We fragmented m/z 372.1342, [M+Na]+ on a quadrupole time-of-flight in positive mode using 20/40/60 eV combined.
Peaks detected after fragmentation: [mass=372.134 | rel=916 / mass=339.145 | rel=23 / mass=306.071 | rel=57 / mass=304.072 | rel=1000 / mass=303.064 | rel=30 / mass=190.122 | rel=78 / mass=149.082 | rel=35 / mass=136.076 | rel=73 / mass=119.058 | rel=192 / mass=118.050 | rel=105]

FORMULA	C17H23N3O3S
SMILES	COc1ccc(N(C(C)C2CC2)S(=O)(=O)c2cn(C)c(C)n2)cc1
NAME	N-(1-cyclopropylethyl)-N-(4-methoxyphenyl)-1,2-dimethyl-1H-imidazole-4-sulfonamide
